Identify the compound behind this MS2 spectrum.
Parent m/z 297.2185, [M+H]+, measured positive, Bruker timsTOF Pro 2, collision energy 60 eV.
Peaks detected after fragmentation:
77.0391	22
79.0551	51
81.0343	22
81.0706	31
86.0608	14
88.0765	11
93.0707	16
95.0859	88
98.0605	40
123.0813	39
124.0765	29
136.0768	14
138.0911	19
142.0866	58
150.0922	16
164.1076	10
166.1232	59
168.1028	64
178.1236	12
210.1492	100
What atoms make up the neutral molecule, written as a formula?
C16H28N2O3
Molecular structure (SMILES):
O=C(C1C2CCCCC21)N(CCO)CCN1CCOCC1
